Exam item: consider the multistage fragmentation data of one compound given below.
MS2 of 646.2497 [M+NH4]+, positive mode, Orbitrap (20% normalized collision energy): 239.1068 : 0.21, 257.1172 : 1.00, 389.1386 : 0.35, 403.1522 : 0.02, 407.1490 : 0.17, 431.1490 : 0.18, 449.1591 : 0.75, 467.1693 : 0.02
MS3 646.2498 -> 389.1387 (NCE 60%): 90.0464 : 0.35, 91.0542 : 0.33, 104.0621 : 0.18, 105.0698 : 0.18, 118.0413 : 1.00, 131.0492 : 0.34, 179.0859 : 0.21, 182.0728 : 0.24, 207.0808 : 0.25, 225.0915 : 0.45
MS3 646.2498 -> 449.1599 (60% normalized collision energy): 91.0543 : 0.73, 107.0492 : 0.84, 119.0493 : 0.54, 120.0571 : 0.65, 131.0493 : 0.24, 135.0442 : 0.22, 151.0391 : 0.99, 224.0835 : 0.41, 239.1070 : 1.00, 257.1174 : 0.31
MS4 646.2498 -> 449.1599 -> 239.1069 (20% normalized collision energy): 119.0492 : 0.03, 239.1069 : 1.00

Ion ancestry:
C32H40NO13+ -(C8H19NO8)-> C24H21O5+
C32H40NO13+ -(C6H15NO6)-> C26H25O7+
- Composition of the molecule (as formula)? C32H36O13
- SMILES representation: CC=C1C(OC2OC(CO)C(O)C(O)C2O)OC=C2C(=O)OCCc3ccc(O)c(c3)Oc3ccc(cc3)CCOC(=O)CC21
